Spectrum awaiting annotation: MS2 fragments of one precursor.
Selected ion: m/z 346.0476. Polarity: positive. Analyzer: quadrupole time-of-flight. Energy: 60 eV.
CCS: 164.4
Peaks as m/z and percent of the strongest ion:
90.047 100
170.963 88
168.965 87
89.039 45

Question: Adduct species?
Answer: [M+H]+
Question: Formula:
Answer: C14H20BrNO2S
Question: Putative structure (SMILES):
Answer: CCCN(Cc1ccccc1Br)C1CCS(=O)(=O)C1
